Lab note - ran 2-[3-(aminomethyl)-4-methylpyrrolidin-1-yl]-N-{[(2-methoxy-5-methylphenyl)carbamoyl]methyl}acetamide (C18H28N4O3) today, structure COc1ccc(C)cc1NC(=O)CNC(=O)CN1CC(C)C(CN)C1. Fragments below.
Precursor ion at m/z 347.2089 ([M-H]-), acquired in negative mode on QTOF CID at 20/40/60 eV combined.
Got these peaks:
121.0533: 169, 148.0400: 518 = C8H6NO2-, 193.0984: 999 = C10H13N2O2-, 347.2085: 995 = C18H27N4O3-
CCS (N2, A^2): 186.5
